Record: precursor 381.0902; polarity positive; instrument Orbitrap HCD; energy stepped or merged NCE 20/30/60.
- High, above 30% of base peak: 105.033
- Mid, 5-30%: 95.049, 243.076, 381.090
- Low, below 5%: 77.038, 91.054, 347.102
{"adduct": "[M+H]+", "formula": "C20H16N2O4S", "rdbe": "14", "smiles": "O=C(CSc1nccn(-c2ccc3c(c2)OCCO3)c1=O)c1ccccc1"}
